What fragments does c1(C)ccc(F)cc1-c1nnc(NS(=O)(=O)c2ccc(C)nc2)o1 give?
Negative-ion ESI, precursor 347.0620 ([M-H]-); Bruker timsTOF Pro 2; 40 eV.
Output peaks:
{"peaks": {"92.0513": 20,"101.0401": 2,"103.9689": 4,"132.0578": 8,"156.0125": 19,"196.0187": 100}}
CCS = 179.7
